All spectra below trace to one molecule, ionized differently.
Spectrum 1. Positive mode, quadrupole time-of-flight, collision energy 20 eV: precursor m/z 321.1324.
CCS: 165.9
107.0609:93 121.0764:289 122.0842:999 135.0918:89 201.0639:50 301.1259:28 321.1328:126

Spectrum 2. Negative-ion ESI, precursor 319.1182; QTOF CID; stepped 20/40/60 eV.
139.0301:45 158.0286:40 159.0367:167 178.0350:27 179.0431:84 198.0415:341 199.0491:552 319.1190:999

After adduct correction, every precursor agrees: 320.1251 from 321.1324 as [M+H]+; 320.1255 from 319.1182 as [M-H]-.
{"formula": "C16H15F3N4", "fragments": "from the [M-H]- precursor, 199.0491 C9H6F3N2-, 198.0415 C9H5F3N2-, 179.0431 C9H5F2N2-, 159.0367 C9H4FN2-, 139.0301 C9H3N2-", "smiles": "CN(Cc1ccncc1)Cc1nc2cc(C(F)(F)F)ccc2[nH]1"}
